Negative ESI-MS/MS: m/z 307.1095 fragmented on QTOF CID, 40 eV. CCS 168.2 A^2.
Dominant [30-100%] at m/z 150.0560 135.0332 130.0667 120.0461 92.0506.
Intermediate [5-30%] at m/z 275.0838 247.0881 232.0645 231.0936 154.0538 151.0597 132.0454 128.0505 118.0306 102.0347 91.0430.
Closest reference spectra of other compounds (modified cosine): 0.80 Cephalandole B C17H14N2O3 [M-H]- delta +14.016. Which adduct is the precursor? [M-H]-. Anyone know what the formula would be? C18H16N2O3. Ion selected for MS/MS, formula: C18H15N2O3-. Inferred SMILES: COC(=O)c1ccccc1NC(=O)Cc1c[nH]c2ccccc12.
